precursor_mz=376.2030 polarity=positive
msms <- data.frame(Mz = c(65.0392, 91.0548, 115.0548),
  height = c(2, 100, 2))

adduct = [M+H]+
neutral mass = 375.1947
candidate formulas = C23H25N3O2 (+2.8 ppm), C19H31ClFNO3 (-5.1 ppm), C12H31ClFN7OS (-7.0 ppm), C20H26F5N (-7.5 ppm); 59 CHNOPSFCl formulas within 10 ppm
formula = C23H25N3O2
fragments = 91.0548 C7H7+
rdbe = 13
smiles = c1(N2CCC(c3ccccc3)C(CO)C2)nccc(OCc2ccccc2)n1
instrument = Bruker timsTOF Pro 2
collision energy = 60 eV
ccs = 191.8
